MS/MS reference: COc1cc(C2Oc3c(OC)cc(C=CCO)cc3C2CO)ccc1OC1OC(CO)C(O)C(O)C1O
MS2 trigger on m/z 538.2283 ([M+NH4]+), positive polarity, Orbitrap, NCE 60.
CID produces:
Product m/z | Rel. Int. | Annotation
137.060 | 100.0 | C8H9O2+
112.112 | 42.3 | 
95.085 | 35.8 | 
175.076 | 17.4 | C11H11O2+
251.107 | 14.7 | C17H15O2+
219.081 | 11.5 | 
161.060 | 10.0 | C10H9O2+
93.070 | 8.5 | C7H9+
133.065 | 8.3 | C9H9O+
88.039 | 8.0 | 
105.070 | 6.9 | C8H9+
191.086 | 6.8 | 
187.076 | 6.6 | C12H11O2+
91.054 | 5.9 | C7H7+
119.085 | 5.5 | C9H11+
67.054 | 5.4 | 
109.101 | 5.0 | 
247.076 | 4.9 | C17H11O2+
122.036 | 4.9 | C7H6O2+
147.080 | 4.7 | C10H11O+
